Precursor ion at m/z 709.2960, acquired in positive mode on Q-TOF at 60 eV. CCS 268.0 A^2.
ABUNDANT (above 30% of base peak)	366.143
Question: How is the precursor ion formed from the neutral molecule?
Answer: [2M+Na]+
Question: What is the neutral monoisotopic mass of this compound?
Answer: 343.1532
Question: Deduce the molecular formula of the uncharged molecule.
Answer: C18H21N3O4
